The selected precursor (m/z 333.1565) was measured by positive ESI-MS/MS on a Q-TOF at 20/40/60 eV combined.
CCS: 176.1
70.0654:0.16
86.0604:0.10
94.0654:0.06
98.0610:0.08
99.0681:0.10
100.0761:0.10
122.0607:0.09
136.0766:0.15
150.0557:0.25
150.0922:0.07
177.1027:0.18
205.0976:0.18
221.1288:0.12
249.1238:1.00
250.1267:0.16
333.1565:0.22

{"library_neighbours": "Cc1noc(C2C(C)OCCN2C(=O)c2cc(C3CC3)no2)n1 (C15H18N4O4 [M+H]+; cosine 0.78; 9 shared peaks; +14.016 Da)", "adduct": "[M+H]+", "formula": "C16H20N4O4", "fragments": "249.1238 C13H17N2O3+, 205.0976 C11H13N2O2+, 150.0557 C8H8NO2+", "smiles": "Cc1noc(C2C(C)OCCN2C(=O)c2noc3c2CCCC3)n1"}
